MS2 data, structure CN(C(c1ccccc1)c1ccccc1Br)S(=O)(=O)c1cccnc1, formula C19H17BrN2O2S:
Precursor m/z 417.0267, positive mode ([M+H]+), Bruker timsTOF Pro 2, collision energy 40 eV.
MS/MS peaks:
(79.042, 25) C5H5N+ | (107.060, 3) | (108.070, 3) | (143.005, 3) C5H5NO2S+ | (144.012, 8) C5H6NO2S+ |
(165.071, 23) C13H9+ | (166.078, 100) C13H10+ | (171.023, 40) | (194.097, 4) C14H12N+ | (195.976, 3) C8H7BrN+ |
(244.997, 51) C13H10Br+ | (274.024, 28) C14H13BrN+
